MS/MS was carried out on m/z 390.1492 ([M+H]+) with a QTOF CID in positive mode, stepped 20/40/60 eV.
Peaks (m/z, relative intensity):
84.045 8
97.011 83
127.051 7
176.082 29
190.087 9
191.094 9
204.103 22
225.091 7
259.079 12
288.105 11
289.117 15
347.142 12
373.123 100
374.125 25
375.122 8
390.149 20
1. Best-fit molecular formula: C19H23N3O4S
2. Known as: {3-[6,7-dimethoxy-1-(thiophen-2-yl)-1,2,3,4-tetrahydroisoquinolin-2-yl]propanoyl}urea
3. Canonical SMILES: O(C)c1cc2c(cc1OC)CCN(CCC(=O)NC(N)=O)C2c1cccs1
